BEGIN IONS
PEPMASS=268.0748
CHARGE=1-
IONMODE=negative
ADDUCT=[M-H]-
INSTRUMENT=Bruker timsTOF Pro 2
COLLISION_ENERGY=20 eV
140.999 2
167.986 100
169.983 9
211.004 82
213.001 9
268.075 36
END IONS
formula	C13H16ClNO3
smiles	COC(=O)C(C)(C)NC(=O)Cc1ccccc1Cl
